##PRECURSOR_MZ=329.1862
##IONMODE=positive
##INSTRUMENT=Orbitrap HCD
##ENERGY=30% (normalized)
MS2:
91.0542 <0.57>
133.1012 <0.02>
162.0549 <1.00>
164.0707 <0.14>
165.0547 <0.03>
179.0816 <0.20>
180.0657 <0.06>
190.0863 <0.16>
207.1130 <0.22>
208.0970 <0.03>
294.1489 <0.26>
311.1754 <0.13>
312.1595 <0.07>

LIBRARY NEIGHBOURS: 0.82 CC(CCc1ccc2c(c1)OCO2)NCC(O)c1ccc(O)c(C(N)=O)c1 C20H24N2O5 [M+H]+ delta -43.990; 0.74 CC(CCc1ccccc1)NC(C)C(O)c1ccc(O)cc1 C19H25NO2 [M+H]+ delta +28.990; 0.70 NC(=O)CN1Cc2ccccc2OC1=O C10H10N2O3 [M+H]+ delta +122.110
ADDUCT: [M+H]+
FORMULA: C19H24N2O3
CLASS: Benzenoids > Benzene and substituted derivatives > Benzoic acids and derivatives
SMILES: CC(CCc1ccccc1)NCC(O)c1ccc(O)c(C(N)=O)c1
NAME: labetalol
